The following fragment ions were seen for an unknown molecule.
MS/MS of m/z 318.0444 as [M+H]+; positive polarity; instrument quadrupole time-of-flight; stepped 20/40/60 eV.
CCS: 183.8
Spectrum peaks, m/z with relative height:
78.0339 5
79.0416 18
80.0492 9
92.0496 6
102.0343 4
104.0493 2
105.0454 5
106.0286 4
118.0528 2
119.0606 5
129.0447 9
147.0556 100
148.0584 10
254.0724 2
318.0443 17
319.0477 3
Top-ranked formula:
C15H9ClFN3O2
What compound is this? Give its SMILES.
O=C(Nc1ccc(F)c(Cl)c1)c1cc(-c2cccnc2)on1
Which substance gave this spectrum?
N-(3-chloro-4-fluorophenyl)-5-(pyridin-3-yl)-1,2-oxazole-3-carboxamide
